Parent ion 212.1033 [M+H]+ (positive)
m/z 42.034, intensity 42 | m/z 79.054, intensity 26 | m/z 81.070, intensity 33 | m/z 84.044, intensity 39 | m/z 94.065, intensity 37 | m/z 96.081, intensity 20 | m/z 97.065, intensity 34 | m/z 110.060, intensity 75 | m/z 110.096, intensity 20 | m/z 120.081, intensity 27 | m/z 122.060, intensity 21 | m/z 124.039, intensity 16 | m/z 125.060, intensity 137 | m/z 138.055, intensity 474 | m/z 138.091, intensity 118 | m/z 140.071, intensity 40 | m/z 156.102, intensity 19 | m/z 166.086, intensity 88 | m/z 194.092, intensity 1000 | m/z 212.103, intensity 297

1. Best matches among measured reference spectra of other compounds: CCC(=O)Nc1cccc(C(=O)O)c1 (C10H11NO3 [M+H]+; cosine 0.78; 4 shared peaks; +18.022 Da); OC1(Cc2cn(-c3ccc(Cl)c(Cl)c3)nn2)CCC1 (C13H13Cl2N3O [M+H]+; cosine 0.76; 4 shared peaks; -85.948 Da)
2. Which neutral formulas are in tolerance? C9H13N3O3 (+1.6 ppm), C7H15F2N3S (+2.6 ppm), C6H14FN3O4 (-3.8 ppm)
3. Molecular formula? C9H13N3O3
4. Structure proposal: Cn1cc(C2OCCCC2C(=O)O)nn1
5. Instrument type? Orbitrap ID-X
6. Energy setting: 20% (normalized)
